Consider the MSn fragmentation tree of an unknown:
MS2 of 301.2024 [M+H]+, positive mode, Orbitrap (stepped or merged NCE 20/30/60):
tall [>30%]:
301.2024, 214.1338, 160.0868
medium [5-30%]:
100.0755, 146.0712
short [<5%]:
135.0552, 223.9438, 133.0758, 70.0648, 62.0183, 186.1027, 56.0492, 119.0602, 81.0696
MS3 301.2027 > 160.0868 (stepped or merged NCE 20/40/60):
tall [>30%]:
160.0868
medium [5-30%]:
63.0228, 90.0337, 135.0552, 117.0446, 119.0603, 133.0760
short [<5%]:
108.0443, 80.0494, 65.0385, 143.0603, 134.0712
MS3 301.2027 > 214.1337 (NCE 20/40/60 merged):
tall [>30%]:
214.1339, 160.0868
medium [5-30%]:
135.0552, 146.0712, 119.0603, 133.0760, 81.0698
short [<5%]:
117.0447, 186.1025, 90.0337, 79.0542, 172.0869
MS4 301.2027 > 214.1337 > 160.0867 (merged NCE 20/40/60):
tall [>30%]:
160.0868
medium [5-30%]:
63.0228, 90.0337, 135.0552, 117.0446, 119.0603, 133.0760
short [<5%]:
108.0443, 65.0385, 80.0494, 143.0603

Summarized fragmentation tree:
C17H25N4O+ -(C8H15NO)-> C9H10N3+
C17H25N4O+ -(C4H9NO)-> C13H16N3+ -(C4H6)-> C9H10N3+
{"formula": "C17H24N4O", "smiles": "Cc1nc(N2CCCC(CN3CCOCC3)C2)ccc1C#N"}
